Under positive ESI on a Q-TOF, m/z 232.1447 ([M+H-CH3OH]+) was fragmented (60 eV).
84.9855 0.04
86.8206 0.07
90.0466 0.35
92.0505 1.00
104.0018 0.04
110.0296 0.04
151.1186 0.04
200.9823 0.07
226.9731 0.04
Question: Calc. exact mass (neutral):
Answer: 263.1634
Question: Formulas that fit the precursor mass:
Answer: C14H21N3O2 (+1.0 ppm), C11H22FN3O3 (-3.3 ppm), C9H22ClN7 (+4.2 ppm), C7H18FN9O (+6.9 ppm); 7 CHNOPSFCl formulas within 10 ppm
Question: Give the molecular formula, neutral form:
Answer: C14H21N3O2
Question: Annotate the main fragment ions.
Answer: 92.0505 C6H6N+
Question: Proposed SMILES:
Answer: COCC1CCC1NC(=O)N(C)Cc1cccnc1
Question: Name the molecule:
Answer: 3-[(1R,2S)-2-(methoxymethyl)cyclobutyl]-1-methyl-1-[(pyridin-3-yl)methyl]urea
